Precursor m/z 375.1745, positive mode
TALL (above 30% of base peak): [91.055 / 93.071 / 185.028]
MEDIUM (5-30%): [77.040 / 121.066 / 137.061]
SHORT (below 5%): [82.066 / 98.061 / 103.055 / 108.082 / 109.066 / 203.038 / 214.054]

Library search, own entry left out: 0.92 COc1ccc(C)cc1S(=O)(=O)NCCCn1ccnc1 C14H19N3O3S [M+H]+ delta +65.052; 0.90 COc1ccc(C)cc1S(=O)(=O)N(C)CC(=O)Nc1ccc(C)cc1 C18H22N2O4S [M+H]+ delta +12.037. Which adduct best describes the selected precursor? [M+H]+. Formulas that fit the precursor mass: C13H26N8OS2 (+0.3 ppm), C20H26N2O3S (+2.2 ppm), C12H30N4O5S2 (+3.9 ppm), C17H30N2O3S2 (-6.8 ppm); 90 CHNOPSFCl formulas within 10 ppm. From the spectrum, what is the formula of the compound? C20H26N2O3S. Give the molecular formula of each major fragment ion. 214.054 C9H12NO3S+, 185.028 C8H9O3S+, 121.066 C8H9O+, 109.066 C7H9O+, 93.071 C7H9+, 91.055 C7H7+, 82.066 C5H8N+, 77.040 C6H5+. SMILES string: COc1ccc(C)cc1S(=O)(=O)N1CCC(Nc2cccc(C)c2)CC1. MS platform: Bruker timsTOF Pro 2. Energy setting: 40 eV. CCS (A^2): 189.5.
